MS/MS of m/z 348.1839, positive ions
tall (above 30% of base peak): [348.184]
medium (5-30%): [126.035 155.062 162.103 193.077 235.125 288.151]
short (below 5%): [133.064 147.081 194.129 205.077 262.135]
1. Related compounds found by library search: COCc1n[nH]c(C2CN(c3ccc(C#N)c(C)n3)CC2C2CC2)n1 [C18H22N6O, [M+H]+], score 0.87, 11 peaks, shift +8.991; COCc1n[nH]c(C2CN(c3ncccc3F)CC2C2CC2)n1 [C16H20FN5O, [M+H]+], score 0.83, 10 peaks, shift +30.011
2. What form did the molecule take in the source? [M+H]+
3. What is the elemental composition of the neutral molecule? C17H22FN5O2
4. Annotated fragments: 235.125 C13H16FN2O+; 205.077 C11H10FN2O+; 193.077 C10H10FN2O+; 162.103 C9H12N3+; 155.062 C7H8FN2O+; 126.035 C6H5FNO+
5. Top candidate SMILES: COCc1n[nH]c(C2CN(c3cc(CO)c(F)cn3)CC2C2CC2)n1
6. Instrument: Bruker timsTOF Pro 2
7. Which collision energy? stepped 20/40/60 eV
8. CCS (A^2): 187.6
